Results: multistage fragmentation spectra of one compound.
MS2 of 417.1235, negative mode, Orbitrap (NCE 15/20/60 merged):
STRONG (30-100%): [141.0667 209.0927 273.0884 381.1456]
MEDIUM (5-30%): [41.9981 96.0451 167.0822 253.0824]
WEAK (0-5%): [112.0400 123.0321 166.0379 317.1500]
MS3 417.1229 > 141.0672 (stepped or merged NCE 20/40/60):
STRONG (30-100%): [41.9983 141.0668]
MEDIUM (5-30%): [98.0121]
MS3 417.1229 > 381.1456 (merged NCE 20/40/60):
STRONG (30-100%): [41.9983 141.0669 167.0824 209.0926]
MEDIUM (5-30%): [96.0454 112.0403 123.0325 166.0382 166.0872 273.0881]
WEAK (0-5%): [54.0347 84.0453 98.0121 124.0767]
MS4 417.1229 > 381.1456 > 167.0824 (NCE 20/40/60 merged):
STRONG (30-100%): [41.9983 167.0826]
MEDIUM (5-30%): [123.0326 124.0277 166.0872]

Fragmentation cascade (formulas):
C18H23ClFN2O6- -(C12H14ClFO4)-> C6H9N2O2-
C18H23ClFN2O6- -(ClH)-> C18H22FN2O6- -(C10H11FO4)-> C8H11N2O2-
Adduct	[M+Cl]-
Formula	C18H23FN2O6
Smiles	CC(C)C(NC(=O)OCc1ccccc1)C(=O)NC(CC(=O)O)C(=O)CF
